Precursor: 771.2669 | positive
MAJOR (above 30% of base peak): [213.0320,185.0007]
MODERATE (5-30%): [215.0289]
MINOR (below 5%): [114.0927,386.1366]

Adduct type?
[2M+H]+
Write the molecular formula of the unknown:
C18H24ClNO6
Which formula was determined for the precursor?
C36H49Cl2N2O12+
Title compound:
3-[1-(3-chloro-4-ethoxy-5-methoxyphenyl)-N-(oxan-4-yl)formamido]propanoic acid
Deduced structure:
c1c(C(=O)N(CCC(=O)O)C2CCOCC2)cc(Cl)c(OCC)c1OC
MS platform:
Bruker timsTOF Pro 2
CE:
60 eV
CCS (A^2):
261.0
